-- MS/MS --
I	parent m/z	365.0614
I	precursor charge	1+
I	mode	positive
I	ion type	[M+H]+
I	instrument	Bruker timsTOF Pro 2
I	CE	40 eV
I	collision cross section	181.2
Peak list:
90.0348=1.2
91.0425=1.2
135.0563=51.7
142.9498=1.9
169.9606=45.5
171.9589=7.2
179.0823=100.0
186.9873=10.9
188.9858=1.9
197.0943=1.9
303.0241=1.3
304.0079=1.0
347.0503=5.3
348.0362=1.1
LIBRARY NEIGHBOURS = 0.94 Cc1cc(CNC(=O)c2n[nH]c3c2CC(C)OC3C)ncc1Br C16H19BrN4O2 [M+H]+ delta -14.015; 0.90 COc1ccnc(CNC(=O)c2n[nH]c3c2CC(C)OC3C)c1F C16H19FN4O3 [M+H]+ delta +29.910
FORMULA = C15H17BrN4O2
PRECURSOR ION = C15H18BrN4O2+
FRAGMENTS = 347.0503 C15H16BrN4O+; 186.9873 C6H8BrN2+; 179.0823 C9H11N2O2+; 169.9606 C6H5BrN+; 135.0563 C7H7N2O+
RDBE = 9
GROUPS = amide; pyridine; pyrazole; aryl bromide
SMILES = CC1Cc2c(C(=O)NCc3ccc(Br)cn3)n[nH]c2C(C)O1
